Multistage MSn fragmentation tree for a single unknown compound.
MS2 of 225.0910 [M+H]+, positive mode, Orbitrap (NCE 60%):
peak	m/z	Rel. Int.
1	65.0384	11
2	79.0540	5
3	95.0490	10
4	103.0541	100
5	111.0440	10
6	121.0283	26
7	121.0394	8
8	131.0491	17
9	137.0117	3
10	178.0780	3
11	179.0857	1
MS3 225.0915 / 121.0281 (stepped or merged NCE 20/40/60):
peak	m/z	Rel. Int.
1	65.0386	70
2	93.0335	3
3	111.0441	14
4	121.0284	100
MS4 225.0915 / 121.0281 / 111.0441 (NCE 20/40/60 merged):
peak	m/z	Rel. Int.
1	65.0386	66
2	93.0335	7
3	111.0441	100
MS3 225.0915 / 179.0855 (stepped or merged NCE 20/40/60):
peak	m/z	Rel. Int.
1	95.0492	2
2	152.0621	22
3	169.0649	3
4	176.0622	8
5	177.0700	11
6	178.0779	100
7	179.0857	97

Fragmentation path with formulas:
C15H13O2+, minus C8H8 gives C7H5O2+
C15H13O2+, minus CH2O2 gives C14H11+
Neutral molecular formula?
C15H12O2
SMILES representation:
O=C(C=Cc1ccccc1)c1ccc(O)cc1
What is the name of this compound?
4'-Hydroxychalcone
